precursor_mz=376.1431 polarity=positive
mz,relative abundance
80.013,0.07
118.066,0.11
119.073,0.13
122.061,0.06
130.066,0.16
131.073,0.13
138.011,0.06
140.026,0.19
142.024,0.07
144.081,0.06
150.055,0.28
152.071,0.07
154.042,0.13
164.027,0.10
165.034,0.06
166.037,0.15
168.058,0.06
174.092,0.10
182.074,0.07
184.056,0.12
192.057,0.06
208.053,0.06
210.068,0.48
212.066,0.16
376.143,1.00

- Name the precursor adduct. [M+H]+
- Neutral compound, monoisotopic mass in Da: 375.1350
- Best-fit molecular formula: C19H22ClN3O3
- Annotate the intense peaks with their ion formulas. 210.068 C11H13ClNO+, 154.042 C8H9ClN+, 150.055 C8H8NO2+, 140.026 C7H7ClN+, 131.073 C9H9N+, 130.066 C9H8N+, 119.073 C8H9N+, 118.066 C8H8N+
- Which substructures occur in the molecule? amide, aniline nitrogen, benzene ring, morpholine, aryl chloride
- Structure, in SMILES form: O=C(NCC1CN(c2ccc(Cl)cc2)CCO1)c1onc2c1CCCC2
- Instrument: Bruker timsTOF Pro 2
- Collision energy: 20/40/60 eV combined
- CCS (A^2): 197.3
